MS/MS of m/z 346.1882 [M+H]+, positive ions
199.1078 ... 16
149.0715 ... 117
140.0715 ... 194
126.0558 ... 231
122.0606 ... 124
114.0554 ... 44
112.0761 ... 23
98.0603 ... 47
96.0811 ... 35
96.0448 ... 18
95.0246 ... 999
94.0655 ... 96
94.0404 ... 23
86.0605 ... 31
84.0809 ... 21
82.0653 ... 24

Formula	C17H23N5O3
Fragments	149.0715 C8H9N2O+; 140.0715 C7H10NO2+; 126.0558 C6H8NO2+; 122.0606 C7H8NO+; 114.0554 C5H8NO2+; 98.0603 C5H8NO+; 95.0246 C4H3N2O+; 94.0655 C6H8N+
Groups	amide, lactam, pyrazole
Smiles	CNC(=O)C1CC(=O)N(C2CN(C(=O)c3cnn(CC4CC4)c3)C2)C1
Instrument	Bruker timsTOF Pro 2
Collision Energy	60 eV
Ccs	186.1
